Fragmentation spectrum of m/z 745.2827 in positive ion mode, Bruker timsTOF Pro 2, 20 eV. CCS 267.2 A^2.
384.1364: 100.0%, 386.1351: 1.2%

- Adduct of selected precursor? [2M+Na]+
- What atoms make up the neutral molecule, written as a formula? C18H23N3O3S
- Precursor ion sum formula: C36H46N6NaO6S2+
